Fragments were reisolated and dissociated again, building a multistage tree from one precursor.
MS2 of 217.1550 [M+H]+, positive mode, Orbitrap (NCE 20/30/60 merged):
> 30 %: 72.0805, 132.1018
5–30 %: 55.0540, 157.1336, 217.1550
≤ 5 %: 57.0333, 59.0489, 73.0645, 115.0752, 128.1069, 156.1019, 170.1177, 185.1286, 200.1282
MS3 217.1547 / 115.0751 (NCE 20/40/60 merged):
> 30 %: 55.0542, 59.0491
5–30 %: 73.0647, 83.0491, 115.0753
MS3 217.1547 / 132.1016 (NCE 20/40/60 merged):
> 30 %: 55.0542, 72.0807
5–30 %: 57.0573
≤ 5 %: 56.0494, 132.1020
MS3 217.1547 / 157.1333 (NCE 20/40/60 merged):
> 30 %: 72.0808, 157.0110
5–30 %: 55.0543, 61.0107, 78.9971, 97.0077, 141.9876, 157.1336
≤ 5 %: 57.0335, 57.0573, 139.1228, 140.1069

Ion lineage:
C10H21N2O3+, minus C4H10N2O gives C6H11O2+
C10H21N2O3+, minus C4H7NO gives C6H14NO2+
C10H21N2O3+, minus C2H4O2 gives C8H17N2O+
formula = C10H20N2O3
smiles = CC(CN)C(=O)NC(C(=O)OC)C(C)C
